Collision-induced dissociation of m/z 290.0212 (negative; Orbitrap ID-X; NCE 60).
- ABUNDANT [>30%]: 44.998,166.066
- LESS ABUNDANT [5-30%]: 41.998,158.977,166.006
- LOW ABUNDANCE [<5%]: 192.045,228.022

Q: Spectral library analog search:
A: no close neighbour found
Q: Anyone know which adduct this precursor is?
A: [M-H]-
Q: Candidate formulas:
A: C8H11ClN5O3P (-1.1 ppm), C7H6F5N3O4 (+2.2 ppm), C11H12F2NO2PS (-3.3 ppm), C14H10ClNO4 (-4.7 ppm); 27 CHNOPSFCl formulas within 5 ppm
Q: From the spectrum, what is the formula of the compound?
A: C14H10ClNO4
Q: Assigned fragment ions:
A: 228.022 C13H7ClNO-; 192.045 C13H6NO-; 166.066 C12H8N-; 44.998 CHO2-
Q: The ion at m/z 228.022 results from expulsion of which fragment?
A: CH2O3
Q: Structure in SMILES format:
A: O=C(O)c1ccccc1Nc1cc(Cl)ccc1C(=O)O
Q: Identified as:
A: Lobenzarit
